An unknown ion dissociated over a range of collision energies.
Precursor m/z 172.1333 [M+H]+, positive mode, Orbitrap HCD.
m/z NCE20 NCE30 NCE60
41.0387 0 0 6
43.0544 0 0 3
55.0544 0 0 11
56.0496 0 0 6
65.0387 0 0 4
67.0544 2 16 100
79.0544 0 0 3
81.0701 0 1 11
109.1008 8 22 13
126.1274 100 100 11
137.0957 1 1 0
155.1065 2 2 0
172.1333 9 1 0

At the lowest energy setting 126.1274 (C8H16N+) is the base peak; at the highest, 67.0544 (C5H7+) is.
1. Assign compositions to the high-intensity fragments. 126.1274 C8H16N+, 109.1008 C8H13+, 81.0701 C6H9+, 67.0544 C5H7+, 55.0544 C4H7+
2. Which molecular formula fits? C9H17NO2
3. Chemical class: Organic acids and derivatives > Carboxylic acids and derivatives
4. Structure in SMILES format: CCC1CCC(N)(C(=O)O)CC1
